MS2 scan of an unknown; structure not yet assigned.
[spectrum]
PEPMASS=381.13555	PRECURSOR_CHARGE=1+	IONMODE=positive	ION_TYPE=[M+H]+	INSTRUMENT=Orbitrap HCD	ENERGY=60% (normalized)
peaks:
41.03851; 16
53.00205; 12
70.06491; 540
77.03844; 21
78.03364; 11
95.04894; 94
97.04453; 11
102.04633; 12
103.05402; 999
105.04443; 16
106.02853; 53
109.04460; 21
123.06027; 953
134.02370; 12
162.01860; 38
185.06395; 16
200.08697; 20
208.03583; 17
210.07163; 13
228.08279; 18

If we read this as [M+H]+, the neutral should be 381.13555 - 1.0073 = 380.1283 Da.
Mass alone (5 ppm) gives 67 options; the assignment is C20H17FN4O3, error -0.5 ppm, RDBE 14.
Key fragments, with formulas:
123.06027 C8H8F+, loss of C12H10N4O3
103.05402 C8H7+, loss of C12H11FN4O3
70.06491 C4H8N+, loss of C16H10FN3O3
Here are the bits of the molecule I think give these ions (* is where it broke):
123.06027 *CCc1cccc(F)c1
103.05402 *CCc1cccc(*)c1
70.06491 *CN(*)C1CC1
The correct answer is Tulrampator, C20H17FN4O3, SMILES O=C1c2cc3nnn(CCc4cccc(F)c4)c(=O)c3cc2OCN1C1CC1.
